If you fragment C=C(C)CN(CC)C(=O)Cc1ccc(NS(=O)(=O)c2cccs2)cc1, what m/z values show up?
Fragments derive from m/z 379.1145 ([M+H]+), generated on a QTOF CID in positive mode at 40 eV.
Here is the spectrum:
100.112: 100 = C6H14N+, 105.057: 12 = C7H7N+, 133.053: 11 = C8H7NO+, 146.957: 75 = C4H3O2S2+, 148.953: 7, 168.012: 12 = C7H6NO2S+, 232.157: 21 = C14H20N2O+, 252.015: 53 = C11H10NO2S2+
CCS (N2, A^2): 195.0
